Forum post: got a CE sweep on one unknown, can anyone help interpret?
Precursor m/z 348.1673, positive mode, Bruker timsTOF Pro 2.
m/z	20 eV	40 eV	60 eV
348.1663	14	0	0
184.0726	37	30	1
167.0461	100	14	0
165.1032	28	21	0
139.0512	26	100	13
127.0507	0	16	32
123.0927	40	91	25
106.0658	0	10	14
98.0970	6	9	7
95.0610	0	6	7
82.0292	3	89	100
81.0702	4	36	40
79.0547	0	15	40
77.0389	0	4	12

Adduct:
[M+H]+
Determine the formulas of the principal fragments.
184.0726 C7H10N3O3+, 167.0461 C7H7N2O3+, 165.1032 C9H13N2O+, 139.0512 C6H7N2O2+, 127.0507 C5H7N2O2+, 123.0927 C7H11N2+, 106.0658 C7H8N+, 81.0702 C6H9+
Molecular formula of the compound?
C16H21N5O4
Predicted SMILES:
o1nc(C2(NC(=O)Cn3ccc(=O)n(C)c3=O)CCCCC2)nc1C
